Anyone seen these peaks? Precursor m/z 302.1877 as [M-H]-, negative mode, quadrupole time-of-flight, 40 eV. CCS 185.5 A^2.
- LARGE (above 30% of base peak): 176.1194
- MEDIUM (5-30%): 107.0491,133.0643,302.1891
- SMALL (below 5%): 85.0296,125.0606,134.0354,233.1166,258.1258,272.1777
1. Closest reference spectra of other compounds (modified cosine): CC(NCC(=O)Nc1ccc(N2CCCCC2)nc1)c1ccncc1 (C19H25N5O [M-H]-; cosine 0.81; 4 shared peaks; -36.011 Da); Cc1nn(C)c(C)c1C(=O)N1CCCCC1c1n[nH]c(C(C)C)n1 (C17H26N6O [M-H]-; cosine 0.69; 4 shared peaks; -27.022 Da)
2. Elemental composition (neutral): C17H25N3O2
3. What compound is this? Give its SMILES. CCC1OCCC1C(=O)Nc1ccc(N2CCCCC2)nc1
